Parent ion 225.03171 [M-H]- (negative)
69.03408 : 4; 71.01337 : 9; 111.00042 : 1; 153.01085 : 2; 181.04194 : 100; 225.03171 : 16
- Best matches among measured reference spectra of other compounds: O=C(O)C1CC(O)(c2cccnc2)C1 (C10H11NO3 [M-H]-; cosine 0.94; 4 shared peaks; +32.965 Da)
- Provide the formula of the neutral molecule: C11H11ClO3
- Structure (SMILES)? c1ccc(C2(O)CC(C(=O)O)C2)cc1Cl
- Instrument: Orbitrap ID-X
- Which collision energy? stepped or merged NCE 20/30/60
